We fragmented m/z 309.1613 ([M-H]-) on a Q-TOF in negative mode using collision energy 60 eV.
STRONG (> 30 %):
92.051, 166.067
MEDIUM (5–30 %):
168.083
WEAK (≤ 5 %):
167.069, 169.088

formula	C19H22N2O2
groups	amide; aniline nitrogen; benzene ring
smiles	CC(NC(=O)c1ccccc1Nc1ccccc1)C1CCCO1
